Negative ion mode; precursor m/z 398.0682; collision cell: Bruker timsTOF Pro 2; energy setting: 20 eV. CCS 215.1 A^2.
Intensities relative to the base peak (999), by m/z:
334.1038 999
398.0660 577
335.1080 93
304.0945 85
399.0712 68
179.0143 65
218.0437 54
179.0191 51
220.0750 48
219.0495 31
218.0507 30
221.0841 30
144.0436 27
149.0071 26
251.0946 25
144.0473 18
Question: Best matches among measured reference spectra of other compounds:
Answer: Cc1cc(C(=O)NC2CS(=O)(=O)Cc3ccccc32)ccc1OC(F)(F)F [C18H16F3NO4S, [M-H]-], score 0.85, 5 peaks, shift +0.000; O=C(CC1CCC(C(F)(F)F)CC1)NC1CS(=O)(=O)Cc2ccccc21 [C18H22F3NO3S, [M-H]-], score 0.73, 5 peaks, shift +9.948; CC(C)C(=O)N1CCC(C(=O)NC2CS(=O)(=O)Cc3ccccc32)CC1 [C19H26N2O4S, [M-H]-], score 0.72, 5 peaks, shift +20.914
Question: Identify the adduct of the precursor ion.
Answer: [M-H]-
Question: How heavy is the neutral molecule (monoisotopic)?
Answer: 399.0752
Question: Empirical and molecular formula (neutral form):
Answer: C18H16F3NO4S
Question: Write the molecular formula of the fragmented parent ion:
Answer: C18H15F3NO4S-
Question: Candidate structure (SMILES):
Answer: O=C(NC1CS(=O)(=O)Cc2ccccc21)c1ccc(OCC(F)(F)F)cc1
